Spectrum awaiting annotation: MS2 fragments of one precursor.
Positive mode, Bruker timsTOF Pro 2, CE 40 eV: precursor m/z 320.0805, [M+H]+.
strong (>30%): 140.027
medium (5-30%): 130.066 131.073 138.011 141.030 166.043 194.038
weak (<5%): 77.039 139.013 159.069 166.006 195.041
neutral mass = 319.0724
precursor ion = C15H15ClN3O3+
fragments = 194.038 C10H9ClNO+; 166.043 C9H9ClN+; 140.027 C7H7ClN+; 138.011 C7H5ClN+; 130.066 C9H8N+
diagnostic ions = 77.039 = phenyl
formula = C15H14ClN3O3
rdbe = 10
groups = amide, lactam, benzene ring, aryl chloride
smiles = O=C1C(NC(=O)c2cc(C)no2)CCN1c1ccccc1Cl
